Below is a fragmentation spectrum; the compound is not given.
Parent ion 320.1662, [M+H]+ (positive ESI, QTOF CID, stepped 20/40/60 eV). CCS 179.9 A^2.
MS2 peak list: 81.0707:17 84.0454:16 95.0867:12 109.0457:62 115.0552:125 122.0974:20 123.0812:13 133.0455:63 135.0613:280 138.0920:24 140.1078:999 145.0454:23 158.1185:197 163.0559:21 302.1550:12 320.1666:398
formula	C18H22FNO3
groups	carboxylic acid, amide, benzene ring, piperidine, aryl fluoride
smiles	O=C(O)CCC1CCCCN1C(=O)CC=Cc1ccc(F)cc1
name	3-{1-[4-(4-fluorophenyl)but-3-enoyl]piperidin-2-yl}propanoic acid
